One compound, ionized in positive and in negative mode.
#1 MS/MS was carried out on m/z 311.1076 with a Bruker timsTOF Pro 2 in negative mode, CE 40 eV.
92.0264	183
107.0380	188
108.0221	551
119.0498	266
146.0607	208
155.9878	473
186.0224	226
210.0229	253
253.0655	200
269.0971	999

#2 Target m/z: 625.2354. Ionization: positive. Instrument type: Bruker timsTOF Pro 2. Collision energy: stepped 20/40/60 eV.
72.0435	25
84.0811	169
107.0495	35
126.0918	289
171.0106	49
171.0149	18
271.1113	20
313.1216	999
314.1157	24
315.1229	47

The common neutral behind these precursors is 312.1149 from 311.1076 as [M-H]-, 312.1141 from 625.2354 as [2M+H]+.
1. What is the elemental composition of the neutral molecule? C14H20N2O4S
2. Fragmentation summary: from the [2M+H]+ precursor, 313.1216 C14H21N2O4S+; 171.0106 C7H7O3S+; 126.0918 C7H12NO+; 107.0495 C7H7O+; 84.0811 C5H10N+
3. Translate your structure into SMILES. COc1ccc(S(=O)(=O)NC2CCN(C(C)=O)CC2)cc1
4. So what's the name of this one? N-(1-acetylpiperidin-4-yl)-4-methoxybenzene-1-sulfonamide
